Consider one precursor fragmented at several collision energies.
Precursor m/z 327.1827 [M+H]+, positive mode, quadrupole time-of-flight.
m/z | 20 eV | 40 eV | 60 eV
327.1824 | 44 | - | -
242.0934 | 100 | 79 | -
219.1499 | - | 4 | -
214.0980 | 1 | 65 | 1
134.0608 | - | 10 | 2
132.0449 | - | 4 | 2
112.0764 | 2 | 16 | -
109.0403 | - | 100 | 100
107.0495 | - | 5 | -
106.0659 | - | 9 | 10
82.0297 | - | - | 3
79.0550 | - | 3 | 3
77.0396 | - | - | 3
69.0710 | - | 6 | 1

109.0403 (C5H5N2O+) becomes the base peak at high energy, while 242.0934 (C13H12N3O2+) holds that role at low energy.
formula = C18H22N4O2
smiles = Cc1ccc(NC(=O)c2cn[nH]c2C)cc1C(=O)N1CCCCC1
